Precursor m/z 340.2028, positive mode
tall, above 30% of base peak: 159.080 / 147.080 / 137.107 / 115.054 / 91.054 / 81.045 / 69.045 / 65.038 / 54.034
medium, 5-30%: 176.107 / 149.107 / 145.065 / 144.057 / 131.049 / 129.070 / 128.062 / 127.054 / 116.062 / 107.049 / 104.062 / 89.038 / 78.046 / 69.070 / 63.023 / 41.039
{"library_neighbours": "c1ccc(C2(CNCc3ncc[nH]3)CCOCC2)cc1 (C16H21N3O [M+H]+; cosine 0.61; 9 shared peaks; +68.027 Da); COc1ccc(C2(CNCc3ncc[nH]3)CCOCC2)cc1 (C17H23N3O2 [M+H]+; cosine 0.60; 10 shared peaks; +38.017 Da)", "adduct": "[M+H]+", "candidate_formulas": "C15H28F3N3S (-0.2 ppm), C13H25N9S (+0.5 ppm), C17H26FN3O3 (-0.9 ppm), C20H25N3O2 (+2.5 ppm), C12H30ClN7S (-4.9 ppm); 15 CHNOPSFCl formulas within 5 ppm", "formula": "C20H25N3O2", "fragments": "159.080 C11H11O+, 147.080 C10H11O+, 137.107 C8H13N2+, 115.054 C9H7+, 91.054 C7H7+, 81.045 C4H5N2+, 69.045 C3H5N2+, 65.038 C5H5+", "groups": "amide, methoxy, benzene ring, pyrazole", "name": "N-{[1-(cyclobutylmethyl)-1H-pyrazol-4-yl]methyl}-7-methoxy-2,3-dihydro-1H-indene-1-carboxamide", "smiles": "COc1cccc2c1C(C(=O)NCc1cnn(CC3CCC3)c1)CC2", "instrument": "Orbitrap ID-X, MSn scans merged into one pseudo-MS2", "collision_energy": "NCE 20/30/40/60 merged"}
